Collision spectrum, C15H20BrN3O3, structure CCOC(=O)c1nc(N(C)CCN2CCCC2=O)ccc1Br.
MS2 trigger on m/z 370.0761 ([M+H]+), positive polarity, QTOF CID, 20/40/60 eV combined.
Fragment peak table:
(69.0342 4) "C4H5O+", (84.0815 7) "C5H10N+", (110.0609 6) "C6H8NO+", (112.0761 100) "C6H10NO+", (216.1137 4) "C12H14N3O+", (240.9976 56) "C9H10BrN2O+", (256.9925 17) "C9H10BrN2O2+", (280.0449 18) "C12H15BrN3+", (285.0242 11) "C11H14BrN2O2+", (296.0397 21) "C12H15BrN3O+", (324.0342 37) "C13H15BrN3O2+", (370.0765 74) "C15H21BrN3O3+"
